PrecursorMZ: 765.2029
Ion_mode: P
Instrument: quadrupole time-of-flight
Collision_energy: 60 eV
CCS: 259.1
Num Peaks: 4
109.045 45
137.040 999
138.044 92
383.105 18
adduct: [2M+H]+
formula: C15H18F4N2O3S
fragments: 137.040 C8H6FO+, 109.045 C7H6F+
diagnostic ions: 109.045 = fluorobenzyl
rdbe: 6
smiles: FC(F)(F)C1CN(C(=O)c2cccc(F)c2C)CC1S(=O)(=O)N(C)C
